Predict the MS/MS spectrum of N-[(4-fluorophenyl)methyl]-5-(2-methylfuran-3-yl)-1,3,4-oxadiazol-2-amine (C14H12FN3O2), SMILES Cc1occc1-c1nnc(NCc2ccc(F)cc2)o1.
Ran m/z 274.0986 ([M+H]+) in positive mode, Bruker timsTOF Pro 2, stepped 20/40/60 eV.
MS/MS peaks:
83.0293|12
109.0452|100 (C7H6F+)
274.0989|7 (C14H13FN3O2+)
